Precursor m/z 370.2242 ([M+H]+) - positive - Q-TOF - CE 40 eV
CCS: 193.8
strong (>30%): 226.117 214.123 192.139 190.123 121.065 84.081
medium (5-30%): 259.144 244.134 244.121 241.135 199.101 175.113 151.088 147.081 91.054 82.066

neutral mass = 369.2165
precursor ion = C20H28N5O2+
fragments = 192.139 C12H18NO+, 190.123 C12H16NO+, 175.113 C12H15O+, 121.065 C8H9O+, 84.081 C5H10N+
diagnostic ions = 91.054 = benzyl/tropylium; 84.081 = tetrahydropyridinium (piperidine type)
formula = C20H27N5O2
rdbe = 10
groups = amide; methoxy; secondary amine; benzene ring; piperidine; pyrrolidine
smiles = COc1ccccc1CC1CCCN1C(=O)c1cn(C2CCNCC2)nn1
